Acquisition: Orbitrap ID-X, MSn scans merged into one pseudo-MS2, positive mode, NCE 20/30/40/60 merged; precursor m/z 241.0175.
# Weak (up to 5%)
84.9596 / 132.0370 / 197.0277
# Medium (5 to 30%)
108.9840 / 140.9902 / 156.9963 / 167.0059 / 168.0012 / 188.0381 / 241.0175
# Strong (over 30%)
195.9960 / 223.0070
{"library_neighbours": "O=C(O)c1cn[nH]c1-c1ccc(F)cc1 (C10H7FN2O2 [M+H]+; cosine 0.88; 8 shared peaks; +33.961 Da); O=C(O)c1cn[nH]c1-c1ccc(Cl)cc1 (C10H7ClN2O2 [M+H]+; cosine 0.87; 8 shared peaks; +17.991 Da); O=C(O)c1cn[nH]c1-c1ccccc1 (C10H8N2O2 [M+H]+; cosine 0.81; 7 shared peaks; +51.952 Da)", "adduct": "[M+H]+", "neutral_mass": "240.0102", "candidate_formulas": "C10H6ClFN2O2 (+0.2 ppm), C5H3F3N4O4 (-1.7 ppm), C11H10ClO2P (-2.0 ppm), C10H8O5S (+4.1 ppm); 15 CHNOPSFCl formulas within 5 ppm", "formula": "C10H6ClFN2O2", "fragments": "223.0070 C10H5ClFN2O+, 197.0277 C9H7ClFN2+, 188.0381 C10H5FN2O+, 108.9840 C6H2Cl+", "smiles": "O=C(O)c1cn[nH]c1-c1ccc(F)c(Cl)c1"}
